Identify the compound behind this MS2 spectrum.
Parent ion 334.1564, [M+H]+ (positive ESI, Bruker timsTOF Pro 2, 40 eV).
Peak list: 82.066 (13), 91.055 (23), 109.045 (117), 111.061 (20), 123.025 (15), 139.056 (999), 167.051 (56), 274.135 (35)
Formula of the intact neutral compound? C17H20FN3O3. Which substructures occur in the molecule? ester; methoxy; tertiary amine; benzene ring; piperidine; aryl fluoride. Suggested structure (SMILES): COC(=O)C(c1ccc(F)cc1)N1CCC(c2nc(C)no2)CC1.
